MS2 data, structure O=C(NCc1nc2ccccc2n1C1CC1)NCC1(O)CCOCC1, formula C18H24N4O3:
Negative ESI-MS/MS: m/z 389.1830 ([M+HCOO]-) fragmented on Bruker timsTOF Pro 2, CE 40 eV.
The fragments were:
strong (>30%): 117.0450 [C7H5N2-] 130.0865 [C6H12NO2-] 156.0662 [C7H10NO3-] 212.0830 [C12H10N3O-]
medium (5-30%): 72.0448 [C3H6NO-] 146.0724 [C8H8N3-] 157.0774 [C10H9N2-] 211.0991 [C12H11N4-] 343.1791 [C18H23N4O3-]
weak (<5%): 130.0548 [C8H6N2-] 325.1658 [C18H21N4O2-]
CCS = 194.0
